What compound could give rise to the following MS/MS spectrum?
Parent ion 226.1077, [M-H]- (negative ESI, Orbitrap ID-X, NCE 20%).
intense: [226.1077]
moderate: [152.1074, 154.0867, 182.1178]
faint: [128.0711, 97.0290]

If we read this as [M-H]-, the neutral should be 226.1077 + 1.0073 = 227.1150 Da.
Candidates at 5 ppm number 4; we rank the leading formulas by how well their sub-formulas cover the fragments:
C11H17NO4 -3.4 ppm, 100%
C6H18ClN5O2 +0.3 ppm, 0%
C9H19F2NOS -2.5 ppm, 0%
C12H18FNS +2.5 ppm, 0%
C11H17NO4 explains m/z 152.1074 as C9H14NO-, a fragment for which C6H18ClN5O2 has no subformula.
Record: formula C11H17NO4; mass accuracy -3.4 ppm; RDBE 4; chosen by fragment support.
Top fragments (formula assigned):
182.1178 C10H16NO2-, loss of carbon dioxide (CO2)
154.0867 C8H12NO2-, loss of C3H4O2
152.1074 C9H14NO-, loss of C2H2O3
Fragment-to-structure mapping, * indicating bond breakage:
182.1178 *C1CCCCN1C(=O)C1CCCO1
154.0867 *CCCN(*)C(=O)C1CCCO1
Confirmed: O=C(O)C1CCCCN1C(=O)C1CCCO1 (C11H17NO4).
